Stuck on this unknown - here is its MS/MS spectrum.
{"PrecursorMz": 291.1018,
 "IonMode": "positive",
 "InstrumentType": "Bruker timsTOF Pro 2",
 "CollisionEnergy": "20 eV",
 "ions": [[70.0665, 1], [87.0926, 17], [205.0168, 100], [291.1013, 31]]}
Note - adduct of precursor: [M+H]+
Molecular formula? C14H15ClN4O
Please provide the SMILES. NC1CCN(C(=O)c2c[nH]nc2-c2ccccc2Cl)C1
